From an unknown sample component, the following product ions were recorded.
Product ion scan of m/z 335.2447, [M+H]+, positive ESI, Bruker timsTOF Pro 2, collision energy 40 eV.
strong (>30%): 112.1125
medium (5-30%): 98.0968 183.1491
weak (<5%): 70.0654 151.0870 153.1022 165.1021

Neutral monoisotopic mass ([M+H]+): 335.2447 - 1.0073 = 334.2374 Da
formula_candidates=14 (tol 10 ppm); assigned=C18H30N4O2; error=+1.6 ppm; rdbe=6
How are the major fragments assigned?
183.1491 C10H19N2O+, loss of C8H12N2O
151.0870 C8H11N2O+, loss of C10H20N2O
112.1125 C7H14N+, loss of C11H17N3O2
98.0968 C6H12N+, loss of C12H19N3O2
Spectrum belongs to 2-({[2-(1-methyl-1H-pyrazol-4-yl)oxolan-3-yl]methyl}amino)-1-(4-methylpiperidin-1-yl)propan-1-one (C18H30N4O2); structure given as CC1CCN(C(=O)C(C)NCC2CCOC2c2cnn(C)c2)CC1.
